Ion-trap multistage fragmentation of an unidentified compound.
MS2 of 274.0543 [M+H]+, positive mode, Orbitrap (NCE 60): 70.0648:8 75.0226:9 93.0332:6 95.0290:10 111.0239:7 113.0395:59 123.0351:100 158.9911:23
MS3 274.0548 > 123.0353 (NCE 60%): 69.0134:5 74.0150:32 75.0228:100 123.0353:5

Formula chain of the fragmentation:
C11H13FNO4S+ -(C8H4FO2)-> C3H9NO2S+
Formula: C11H12FNO4S
Smiles: O=C(O)C1CCCN1S(=O)(=O)c1ccccc1F
